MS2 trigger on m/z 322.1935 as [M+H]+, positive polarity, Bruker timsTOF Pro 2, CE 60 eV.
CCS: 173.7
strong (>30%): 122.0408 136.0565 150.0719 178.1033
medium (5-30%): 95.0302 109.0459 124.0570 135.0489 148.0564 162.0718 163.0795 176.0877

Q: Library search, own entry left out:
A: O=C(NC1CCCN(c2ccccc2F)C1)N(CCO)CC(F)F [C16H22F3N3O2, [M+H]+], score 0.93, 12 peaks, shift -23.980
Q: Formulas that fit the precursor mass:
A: C19H28ClNO (+0.9 ppm), C15H29FNO3P (-2.1 ppm), C17H24FN3O2 (+3.0 ppm), C17H27N3OS (-3.9 ppm); 19 CHNOPSFCl formulas within 10 ppm
Q: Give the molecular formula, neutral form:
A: C17H24FN3O2
Q: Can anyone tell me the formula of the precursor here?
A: C17H25FN3O2+
Q: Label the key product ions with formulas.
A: 178.1033 C11H13FN+, 150.0719 C9H9FN+, 122.0408 C7H5FN+
Q: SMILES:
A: N(C(=O)NC1CCCN(c2ccccc2F)C1)C1(C)CCOC1
